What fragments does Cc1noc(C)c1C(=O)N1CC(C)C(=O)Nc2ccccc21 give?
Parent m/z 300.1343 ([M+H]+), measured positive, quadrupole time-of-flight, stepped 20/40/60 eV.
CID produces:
82.0295 37 C4H4NO+
92.0498 2 C6H6N+
119.0609 3 C7H7N2+
124.0398 100 C6H6NO2+
159.0922 32 C10H11N2+
214.0982 5 C12H12N3O+
300.1352 7 C16H18N3O3+
